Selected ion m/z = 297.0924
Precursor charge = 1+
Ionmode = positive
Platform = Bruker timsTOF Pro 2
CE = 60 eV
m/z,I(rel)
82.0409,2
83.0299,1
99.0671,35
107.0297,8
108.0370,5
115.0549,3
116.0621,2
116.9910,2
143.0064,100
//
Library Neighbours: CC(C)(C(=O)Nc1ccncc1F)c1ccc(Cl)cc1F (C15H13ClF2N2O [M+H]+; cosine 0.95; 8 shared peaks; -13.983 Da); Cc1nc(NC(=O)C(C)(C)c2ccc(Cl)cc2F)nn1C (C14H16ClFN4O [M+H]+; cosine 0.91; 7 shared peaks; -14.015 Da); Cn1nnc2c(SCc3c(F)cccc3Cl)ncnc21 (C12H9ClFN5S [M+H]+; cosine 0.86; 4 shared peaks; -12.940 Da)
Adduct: [M+H]+
Candidate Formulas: C13H14ClFN4O (+3.7 ppm), C18H16O2S (-6.7 ppm), C7H15F3N2O7 (+6.7 ppm), C16H10F2N4 (-7.5 ppm); 48 CHNOPSFCl formulas within 10 ppm
Formula: C13H14ClFN4O
Fragments: 99.0671 C3H7N4+
Groups: amide, benzene ring, aryl fluoride, aryl chloride
Smiles: Cc1nc(NC(=O)C(C)(C)c2ccc(Cl)cc2F)n[nH]1
